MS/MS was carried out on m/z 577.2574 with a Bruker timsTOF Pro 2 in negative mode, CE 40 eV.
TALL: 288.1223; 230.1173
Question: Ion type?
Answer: [2M-H]-
Question: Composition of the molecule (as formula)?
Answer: C16H19NO4
Question: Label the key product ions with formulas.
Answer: 288.1223 C16H18NO4-; 230.1173 C14H16NO2-
Question: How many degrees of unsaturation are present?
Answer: 8
Question: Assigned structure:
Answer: Cc1cc(OCC(=O)O)ccc1NC(=O)CC1C=CCC1
